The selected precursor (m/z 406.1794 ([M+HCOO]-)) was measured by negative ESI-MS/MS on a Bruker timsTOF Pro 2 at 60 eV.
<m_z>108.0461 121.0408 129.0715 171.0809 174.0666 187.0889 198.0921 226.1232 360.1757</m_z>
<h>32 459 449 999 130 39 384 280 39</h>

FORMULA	C22H23N3O2
SMILES	O=C(NC1CCN(C(=O)c2ccncc2)CC1)c1ccc2c(c1)CCC=C2
